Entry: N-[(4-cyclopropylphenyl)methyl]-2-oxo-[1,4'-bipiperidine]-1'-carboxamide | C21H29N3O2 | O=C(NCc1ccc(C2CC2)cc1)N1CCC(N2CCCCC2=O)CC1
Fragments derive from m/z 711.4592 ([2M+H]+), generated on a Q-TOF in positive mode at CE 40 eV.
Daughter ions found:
Mass,Int.
125.071,43
131.086,1000
183.150,67
209.129,59
313.227,73
356.234,398
CCS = 271.6
